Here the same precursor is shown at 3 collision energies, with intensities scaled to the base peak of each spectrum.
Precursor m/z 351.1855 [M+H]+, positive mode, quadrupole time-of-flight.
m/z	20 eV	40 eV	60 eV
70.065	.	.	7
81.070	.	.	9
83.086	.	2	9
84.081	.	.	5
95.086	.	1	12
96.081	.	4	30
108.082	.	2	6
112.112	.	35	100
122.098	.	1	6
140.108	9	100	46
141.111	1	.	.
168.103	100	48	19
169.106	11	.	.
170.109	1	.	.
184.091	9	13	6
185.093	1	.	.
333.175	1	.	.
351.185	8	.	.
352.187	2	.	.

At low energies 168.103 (C9H14NO2+) dominates the spectrum; 112.112 (C7H14N+) does so at high energies.
Q: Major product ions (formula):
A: 184.091 C8H14N3S+; 168.103 C9H14NO2+; 140.108 C8H14NO+; 112.112 C7H14N+; 96.081 C6H10N+; 95.086 C7H11+
Q: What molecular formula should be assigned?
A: C17H26N4O2S
Q: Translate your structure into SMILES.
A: O=C(CN1CCCCCCC1=O)Nc1ncc(C2CCNCC2)s1
